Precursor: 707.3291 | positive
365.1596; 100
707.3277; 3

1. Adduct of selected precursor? [2M+Na]+
2. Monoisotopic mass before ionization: 342.1692
3. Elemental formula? C18H22N4O3
4. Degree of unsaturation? 10
5. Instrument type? Bruker timsTOF Pro 2
6. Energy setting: 20 eV
7. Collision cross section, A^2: 284.3
